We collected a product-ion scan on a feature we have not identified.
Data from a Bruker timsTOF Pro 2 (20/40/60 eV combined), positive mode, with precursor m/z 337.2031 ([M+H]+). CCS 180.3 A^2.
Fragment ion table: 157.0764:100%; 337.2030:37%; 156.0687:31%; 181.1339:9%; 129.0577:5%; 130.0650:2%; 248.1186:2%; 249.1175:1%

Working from [M+H]+: M = 337.2031 - 1.0073 = 336.1958 Da.
Mass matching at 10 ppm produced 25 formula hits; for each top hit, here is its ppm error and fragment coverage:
C17H25FN4O2 -1.0 ppm, 99%
C20H24N4O +2.4 ppm, 99%
C17H28N4OS -7.6 ppm, 99%
Tied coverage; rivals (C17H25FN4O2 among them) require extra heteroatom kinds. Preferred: C20H24N4O, +2.4 ppm, RDBE 11.
Interpreting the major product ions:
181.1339 C10H17N2O+, loss of C10H8N2
157.0764 C10H9N2+, loss of C10H16N2O
156.0687 C10H8N2+, loss of C10H17N2O
129.0577 C9H7N+, loss of C11H18N3O
Correct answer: Cc1nn(C)c(C)c1C1OCCC1CNc1ccnc2ccccc12 with formula C20H24N4O
